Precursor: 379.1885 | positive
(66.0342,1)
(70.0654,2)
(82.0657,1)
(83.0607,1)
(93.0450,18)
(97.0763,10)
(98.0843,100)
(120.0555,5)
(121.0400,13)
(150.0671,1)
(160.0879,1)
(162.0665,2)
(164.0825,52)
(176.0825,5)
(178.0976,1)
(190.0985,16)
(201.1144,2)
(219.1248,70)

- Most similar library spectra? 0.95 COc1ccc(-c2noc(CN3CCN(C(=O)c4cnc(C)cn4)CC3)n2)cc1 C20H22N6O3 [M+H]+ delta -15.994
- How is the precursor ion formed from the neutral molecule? [M+H]+
- Neutral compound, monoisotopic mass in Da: 378.1804
- Candidate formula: C20H22N6O2
- How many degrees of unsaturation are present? 13
- What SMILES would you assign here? Cc1ccc(-c2noc(CN3CCN(C(=O)c4cnc(C)cn4)CC3)n2)cc1
- Instrument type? Bruker timsTOF Pro 2
- CE: 40 eV
- Collision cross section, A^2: 200.4
